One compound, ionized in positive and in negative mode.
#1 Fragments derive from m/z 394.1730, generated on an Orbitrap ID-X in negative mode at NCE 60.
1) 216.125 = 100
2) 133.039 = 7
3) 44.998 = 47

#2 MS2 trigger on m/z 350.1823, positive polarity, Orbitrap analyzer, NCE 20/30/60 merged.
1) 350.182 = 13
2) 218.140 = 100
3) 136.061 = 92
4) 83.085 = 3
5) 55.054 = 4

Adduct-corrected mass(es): 349.1748 from 394.1730 as [M+HCOO]-; 349.1750 from 350.1823 as [M+H]+.
FORMULA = C16H23N5O4
FRAGMENTS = from the [M+HCOO]- precursor, 216.125 C11H14N5-, 133.039 C5H3N5-
SMILES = OCC1OC(n2cnc3c(NC4CCCCC4)ncnc32)C(O)C1O
NAME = N6-Cyclohexyladenosine
